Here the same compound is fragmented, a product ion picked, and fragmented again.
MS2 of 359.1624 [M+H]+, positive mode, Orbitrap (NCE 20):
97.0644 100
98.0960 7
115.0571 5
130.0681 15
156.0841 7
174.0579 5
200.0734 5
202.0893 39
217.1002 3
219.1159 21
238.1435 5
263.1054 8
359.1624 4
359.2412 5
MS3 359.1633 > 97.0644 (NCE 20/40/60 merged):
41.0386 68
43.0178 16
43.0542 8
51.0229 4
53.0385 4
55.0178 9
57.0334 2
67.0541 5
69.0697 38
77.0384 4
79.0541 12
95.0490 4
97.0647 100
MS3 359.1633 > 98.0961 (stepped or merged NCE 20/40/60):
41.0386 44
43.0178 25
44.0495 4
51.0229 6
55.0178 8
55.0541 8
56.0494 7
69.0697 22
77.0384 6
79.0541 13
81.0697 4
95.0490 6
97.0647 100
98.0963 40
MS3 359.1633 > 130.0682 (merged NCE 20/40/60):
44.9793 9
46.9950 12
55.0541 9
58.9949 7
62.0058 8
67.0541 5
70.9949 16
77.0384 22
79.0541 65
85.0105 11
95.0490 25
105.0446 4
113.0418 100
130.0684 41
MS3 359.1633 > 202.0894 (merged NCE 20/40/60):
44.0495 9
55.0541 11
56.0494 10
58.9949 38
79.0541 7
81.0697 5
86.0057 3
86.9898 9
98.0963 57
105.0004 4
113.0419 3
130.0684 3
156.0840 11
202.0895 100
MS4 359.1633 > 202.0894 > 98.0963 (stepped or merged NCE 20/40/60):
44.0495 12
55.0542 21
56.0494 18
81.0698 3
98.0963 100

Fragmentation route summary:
C16H27N2O5S+ -(C10H18N2O4S)-> C6H9O+
C16H27N2O5S+ -(C10H15NO5S)-> C6H12N+
C16H27N2O5S+ -(C10H15NO5)-> C6H12NS+
C16H27N2O5S+ -(C7H11NO3)-> C9H16NO2S+ -(C3H4O2S)-> C6H12N+
Molecular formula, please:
C16H26N2O5S
Class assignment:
Amino acids, peptides, and analogues
Inferred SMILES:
C1C(C(=O)NC(=CCCCCSCC(N)C(=O)O)C(=O)O)C1(C)C
Name:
Cilastatin
